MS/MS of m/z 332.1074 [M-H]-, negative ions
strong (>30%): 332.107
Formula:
C16H19N3O3S
What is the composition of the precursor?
C16H18N3O3S-
Instrument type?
Orbitrap ID-X
CE:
20% (normalized)
